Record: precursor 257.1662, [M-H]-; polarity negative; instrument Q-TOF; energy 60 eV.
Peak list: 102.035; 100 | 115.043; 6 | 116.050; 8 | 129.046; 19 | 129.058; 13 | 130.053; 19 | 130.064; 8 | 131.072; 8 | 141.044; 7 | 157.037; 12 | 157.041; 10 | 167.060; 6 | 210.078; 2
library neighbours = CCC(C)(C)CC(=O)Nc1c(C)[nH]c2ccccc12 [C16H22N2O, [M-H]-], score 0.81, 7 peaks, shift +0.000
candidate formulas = C16H22N2O (+1.0 ppm), C6H20F2N8O (+2.6 ppm), C14H27O2P (-5.4 ppm), C15H27ClO (-6.1 ppm), C9H19FN8 (+7.0 ppm); 7 CHNOPSFCl formulas within 10 ppm
formula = C16H22N2O
smiles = CCC(CC)CC(=O)Nc1c(C)[nH]c2ccccc12
